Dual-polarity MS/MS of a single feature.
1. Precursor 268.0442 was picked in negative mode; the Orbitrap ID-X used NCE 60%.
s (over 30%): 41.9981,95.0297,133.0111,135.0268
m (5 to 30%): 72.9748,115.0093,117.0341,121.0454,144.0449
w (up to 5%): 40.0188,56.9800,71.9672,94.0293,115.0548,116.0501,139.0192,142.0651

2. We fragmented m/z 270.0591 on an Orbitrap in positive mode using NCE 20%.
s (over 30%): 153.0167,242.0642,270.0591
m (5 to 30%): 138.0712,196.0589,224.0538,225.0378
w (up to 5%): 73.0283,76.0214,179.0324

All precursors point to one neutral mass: 269.0515 from 268.0442 as [M-H]-, 269.0518 from 270.0591 as [M+H]+.
Q: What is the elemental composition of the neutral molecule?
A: C12H12FNO3S
Q: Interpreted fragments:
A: from the [M-H]- precursor, 135.0268 C8H7S-, 133.0111 C8H5S-, 95.0297 C6H4F-, 72.9748 C2HOS-, 41.9981 CNO-
Q: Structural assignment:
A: c1(CC2SCC(C(=O)O)NC2=O)ccccc1F
